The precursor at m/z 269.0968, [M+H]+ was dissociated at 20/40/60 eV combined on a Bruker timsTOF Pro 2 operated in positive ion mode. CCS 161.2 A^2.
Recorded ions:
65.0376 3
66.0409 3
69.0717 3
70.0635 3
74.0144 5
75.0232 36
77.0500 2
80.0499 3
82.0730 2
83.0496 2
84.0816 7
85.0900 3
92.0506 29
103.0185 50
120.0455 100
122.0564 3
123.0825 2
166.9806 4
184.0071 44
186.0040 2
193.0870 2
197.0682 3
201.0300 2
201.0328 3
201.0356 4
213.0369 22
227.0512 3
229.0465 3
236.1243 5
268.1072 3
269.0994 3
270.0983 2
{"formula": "C12H16N2O3S", "name": "3-{[(2-methylcyclopropyl)methyl]sulfamoyl}benzamide", "smiles": "CC1CC1CNS(=O)(=O)c1cccc(C(N)=O)c1"}
